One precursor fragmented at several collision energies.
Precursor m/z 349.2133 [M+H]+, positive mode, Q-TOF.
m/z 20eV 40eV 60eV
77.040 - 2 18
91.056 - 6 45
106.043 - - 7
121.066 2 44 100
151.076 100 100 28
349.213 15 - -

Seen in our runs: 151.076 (C9H11O2+) tops the low-energy scan, 121.066 (C8H9O+) tops the high-energy scan.
Product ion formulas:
151.076 C9H11O2+, 121.066 C8H9O+, 91.056 C7H7+, 77.040 C6H5+
Which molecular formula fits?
C19H28N2O4
Proposed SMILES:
COc1ccc(CN2CC(OC)CC2C(=O)N2CCCC2)c(OC)c1
